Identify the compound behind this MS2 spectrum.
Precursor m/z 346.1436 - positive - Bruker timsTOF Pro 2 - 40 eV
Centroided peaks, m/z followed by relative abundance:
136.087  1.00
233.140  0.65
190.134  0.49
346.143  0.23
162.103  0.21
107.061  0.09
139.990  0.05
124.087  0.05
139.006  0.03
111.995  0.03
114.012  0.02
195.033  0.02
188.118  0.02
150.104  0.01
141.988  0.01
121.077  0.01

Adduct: [M+H]+
Formula: C17H20ClN5O
Groups: amide, aniline nitrogen, pyridine, piperidine, pyrimidine, aryl chloride
Smiles: Cc1cc(N2CCC(NC(=O)c3ccc(Cl)cn3)CC2)nc(C)n1
